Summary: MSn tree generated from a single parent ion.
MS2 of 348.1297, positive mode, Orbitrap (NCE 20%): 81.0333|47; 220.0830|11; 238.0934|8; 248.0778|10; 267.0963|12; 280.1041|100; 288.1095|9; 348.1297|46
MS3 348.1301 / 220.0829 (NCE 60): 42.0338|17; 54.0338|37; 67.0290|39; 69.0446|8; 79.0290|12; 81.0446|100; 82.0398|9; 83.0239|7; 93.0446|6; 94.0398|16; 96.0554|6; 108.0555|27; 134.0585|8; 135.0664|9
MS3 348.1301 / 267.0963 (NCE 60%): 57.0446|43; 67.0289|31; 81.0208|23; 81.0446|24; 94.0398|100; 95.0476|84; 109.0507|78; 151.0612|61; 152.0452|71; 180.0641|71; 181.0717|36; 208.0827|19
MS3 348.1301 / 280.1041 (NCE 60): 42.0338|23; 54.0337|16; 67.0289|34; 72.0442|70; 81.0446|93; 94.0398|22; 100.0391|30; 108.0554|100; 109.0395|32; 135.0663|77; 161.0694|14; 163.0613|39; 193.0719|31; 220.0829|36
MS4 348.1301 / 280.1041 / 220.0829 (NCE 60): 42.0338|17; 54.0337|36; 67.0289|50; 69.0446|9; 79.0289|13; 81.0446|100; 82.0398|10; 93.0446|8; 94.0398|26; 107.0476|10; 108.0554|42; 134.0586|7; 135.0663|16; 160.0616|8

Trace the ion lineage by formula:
C15H18N5O5+, minus C6H8O3 gives C9H10N5O2+
C15H18N5O5+, minus C4H4O gives C11H14N5O4+, minus C2H4O2 gives C9H10N5O2+
What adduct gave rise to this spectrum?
[M+H]+
Provide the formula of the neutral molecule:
C15H17N5O5
Candidate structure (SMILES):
C(Nc1nc2c(c(=O)n(C)c(=O)n2C)n1CC(=O)OC)c1ccco1
